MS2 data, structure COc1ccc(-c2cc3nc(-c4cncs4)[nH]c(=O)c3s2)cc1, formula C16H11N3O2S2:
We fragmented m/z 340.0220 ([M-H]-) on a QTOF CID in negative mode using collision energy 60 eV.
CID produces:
n	m/z (Th)	abundance	annotation
1	81.976	3	C3NS-
2	231.043	4
3	234.014	6
4	235.021	4
5	252.024	4
6	253.031	4
7	263.017	100
8	268.002	3
9	291.012	21
10	292.019	12
11	297.005	37
12	324.999	8	C15H7N3O2S2-
